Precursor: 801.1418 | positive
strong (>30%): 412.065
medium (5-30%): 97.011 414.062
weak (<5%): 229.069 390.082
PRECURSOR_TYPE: [2M+Na]+. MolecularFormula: C19H19NO4S2. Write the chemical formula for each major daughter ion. 412.065 C19H19NNaO4S2+, 97.011 C5H5S+. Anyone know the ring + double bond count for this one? 11. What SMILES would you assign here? Cc1c(C(=O)N(Cc2cccs2)C2CCS(=O)(=O)C2)oc2ccccc12. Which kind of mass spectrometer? Bruker timsTOF Pro 2. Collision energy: 40 eV. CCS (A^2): 270.3.
